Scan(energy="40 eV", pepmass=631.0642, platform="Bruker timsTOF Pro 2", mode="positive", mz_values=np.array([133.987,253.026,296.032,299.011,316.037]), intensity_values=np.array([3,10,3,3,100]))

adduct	[2M+H]+
formula	C12H8F3N3O2S
fragments	133.987 C4H2F2NS+
groups	amide; benzene ring; thiazole; trifluoromethyl
smiles	N(C(=O)c1scnc1C(F)(F)F)c1ccc(C(N)=O)cc1
